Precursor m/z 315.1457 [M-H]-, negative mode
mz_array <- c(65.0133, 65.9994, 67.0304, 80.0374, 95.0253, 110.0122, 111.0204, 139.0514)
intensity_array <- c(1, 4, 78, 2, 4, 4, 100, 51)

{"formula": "C16H20N4O3", "smiles": "CCOC(=O)c1cnn(C2CCCN(C(=O)c3ccc[nH]3)C2)c1", "instrument": "Bruker timsTOF Pro 2", "collision_energy": "60 eV", "ccs": "175.0"}
